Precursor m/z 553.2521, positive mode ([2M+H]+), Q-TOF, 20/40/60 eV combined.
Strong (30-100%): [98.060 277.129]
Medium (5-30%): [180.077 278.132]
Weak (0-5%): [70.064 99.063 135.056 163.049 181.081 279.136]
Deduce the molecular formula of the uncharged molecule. C13H16N4O3. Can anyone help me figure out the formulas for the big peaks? 277.129 C13H17N4O3+; 180.077 C8H10N3O2+; 98.060 C5H8NO+. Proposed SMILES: CN1CC(NC(=O)c2cc(=O)[nH]c(C3CC3)n2)CC1=O. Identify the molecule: 2-cyclopropyl-N-[(3S)-1-methyl-5-oxopyrrolidin-3-yl]-6-oxo-1,6-dihydropyrimidine-4-carboxamide.
